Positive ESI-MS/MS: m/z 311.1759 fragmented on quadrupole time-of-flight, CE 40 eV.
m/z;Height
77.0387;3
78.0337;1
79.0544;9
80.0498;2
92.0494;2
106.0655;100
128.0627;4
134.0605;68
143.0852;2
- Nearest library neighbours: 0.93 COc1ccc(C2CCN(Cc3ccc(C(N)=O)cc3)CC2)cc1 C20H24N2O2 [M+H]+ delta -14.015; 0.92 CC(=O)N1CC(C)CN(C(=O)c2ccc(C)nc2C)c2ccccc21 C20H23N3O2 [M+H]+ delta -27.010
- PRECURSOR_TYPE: [M+H]+
- What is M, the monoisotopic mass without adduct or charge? 310.1681
- From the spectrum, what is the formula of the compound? C19H22N2O2
- Top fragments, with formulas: 134.0605 C8H8NO+; 128.0627 C10H8+; 106.0655 C7H8N+; 79.0544 C6H7+; 77.0387 C6H5+
- 2D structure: O=C(NCC1CCOC1c1ccccc1)c1cccn1C1CC1
